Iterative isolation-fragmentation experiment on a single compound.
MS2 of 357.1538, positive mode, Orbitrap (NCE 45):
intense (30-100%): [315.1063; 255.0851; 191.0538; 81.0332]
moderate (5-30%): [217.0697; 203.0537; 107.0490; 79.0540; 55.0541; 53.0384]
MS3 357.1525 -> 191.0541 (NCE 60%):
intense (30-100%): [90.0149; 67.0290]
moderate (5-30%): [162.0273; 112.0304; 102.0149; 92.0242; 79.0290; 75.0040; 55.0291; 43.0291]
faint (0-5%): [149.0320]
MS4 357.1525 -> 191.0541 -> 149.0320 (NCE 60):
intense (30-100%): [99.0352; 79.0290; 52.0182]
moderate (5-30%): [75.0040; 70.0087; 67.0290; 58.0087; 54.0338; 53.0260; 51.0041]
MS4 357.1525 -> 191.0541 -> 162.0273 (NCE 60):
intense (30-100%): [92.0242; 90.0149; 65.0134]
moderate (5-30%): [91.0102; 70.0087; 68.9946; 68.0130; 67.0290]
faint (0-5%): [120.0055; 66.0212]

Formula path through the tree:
C16H20F3N4O2+ -(C10H14O2)-> C6H6F3N4+ -(CH2N2)-> C5H4F3N2+
C16H20F3N4O2+ -(C10H14O2)-> C6H6F3N4+ -(CH3N)-> C5H3F3N3+
Which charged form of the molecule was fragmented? [M+H]+. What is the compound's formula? C16H19F3N4O2. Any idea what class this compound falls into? Organonitrogen compounds / Amines. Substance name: Ketohexokinase inhibitor 1. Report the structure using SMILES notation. CC1CCN1c1nc(N2CC3C(CC(=O)O)C3C2)cc(C(F)(F)F)n1.
